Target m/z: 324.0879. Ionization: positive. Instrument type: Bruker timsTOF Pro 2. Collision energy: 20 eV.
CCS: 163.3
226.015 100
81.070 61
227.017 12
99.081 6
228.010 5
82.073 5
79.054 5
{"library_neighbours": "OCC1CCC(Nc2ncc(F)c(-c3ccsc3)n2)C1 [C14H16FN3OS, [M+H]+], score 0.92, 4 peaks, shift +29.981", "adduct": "[M+H]+", "formula": "C13H16F3NO3S", "fragments": "226.015 C7H7F3NO2S+; 99.081 C6H11O+; 81.070 C6H9+; 79.054 C6H7+", "smiles": "O=S(=O)(c1ccccc1NC1CCC(O)CC1)C(F)(F)F"}
